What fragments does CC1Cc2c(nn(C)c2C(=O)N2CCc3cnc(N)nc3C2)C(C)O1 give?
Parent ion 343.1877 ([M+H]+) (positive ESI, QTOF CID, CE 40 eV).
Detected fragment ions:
- big peaks (>30%): 107.0618 [C6H7N2+] / 134.0718 [C7H8N3+] / 147.0922 [C9H11N2+] / 149.0783 / 165.1029 [C9H13N2O+] / 175.0872 [C10H11N2O+] / 177.0778 [C8H9N4O+] / 177.1031 [C10H13N2O+]
Collision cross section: 183.1
